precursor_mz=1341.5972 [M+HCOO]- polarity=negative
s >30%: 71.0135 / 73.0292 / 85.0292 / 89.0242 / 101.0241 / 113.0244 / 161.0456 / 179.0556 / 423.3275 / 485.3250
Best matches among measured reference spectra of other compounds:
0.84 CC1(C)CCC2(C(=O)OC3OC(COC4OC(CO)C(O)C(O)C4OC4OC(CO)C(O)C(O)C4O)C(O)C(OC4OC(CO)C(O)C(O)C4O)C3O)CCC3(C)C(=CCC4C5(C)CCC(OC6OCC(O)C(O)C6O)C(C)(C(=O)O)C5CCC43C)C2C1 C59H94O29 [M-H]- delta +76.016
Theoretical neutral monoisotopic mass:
1296.5986
Which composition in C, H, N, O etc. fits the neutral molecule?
C60H96O30
Which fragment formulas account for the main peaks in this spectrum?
179.0556 C6H11O6-; 113.0244 C5H5O3-; 101.0241 C4H5O3-; 85.0292 C4H5O2-; 71.0135 C3H3O2-
DBE:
13
Biosynthetic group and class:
Terpenoids; Triterpenoids
Connectivity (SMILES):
OC1C(CO)OC(OC(=O)C2(C)C(O)CCC3(C)C2CCC2(C)C3CC=C3C4CC(C)(C)CCC4(C(=O)OC4OC(COC5OC(CO)C(O)C(O)C5OC5OC(CO)C(O)C(O)C5O)C(O)C(OC5OC(CO)C(O)C(O)C5O)C4O)CCC32C)C(O)C1O
Which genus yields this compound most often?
Gypsophila
MS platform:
Orbitrap ID-X
Collision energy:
stepped or merged NCE 15/20/60
